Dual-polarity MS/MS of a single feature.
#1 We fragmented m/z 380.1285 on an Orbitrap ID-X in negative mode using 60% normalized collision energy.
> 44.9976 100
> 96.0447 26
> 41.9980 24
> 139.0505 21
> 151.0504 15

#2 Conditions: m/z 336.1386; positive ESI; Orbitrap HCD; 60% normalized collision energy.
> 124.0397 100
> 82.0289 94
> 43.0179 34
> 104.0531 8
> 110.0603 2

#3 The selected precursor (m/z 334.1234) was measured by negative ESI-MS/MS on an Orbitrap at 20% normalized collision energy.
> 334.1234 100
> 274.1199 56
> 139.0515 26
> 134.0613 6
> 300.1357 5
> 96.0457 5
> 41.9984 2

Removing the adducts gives 335.1303 from 380.1285 as [M+HCOO]-; 335.1313 from 336.1386 as [M+H]+; 335.1307 from 334.1234 as [M-H]-.
Identify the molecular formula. C16H21N3O3S
Which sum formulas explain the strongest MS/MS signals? from the [M-H]- precursor, 300.1357 C16H18N3O3-, 274.1199 C14H16N3O3-, 139.0515 C6H7N2O2-, 134.0613 C8H8NO-, 96.0457 C5H6NO-
Give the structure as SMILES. Cc1noc(C)c1C(=O)NCC(c1ccoc1)N1CCSCC1
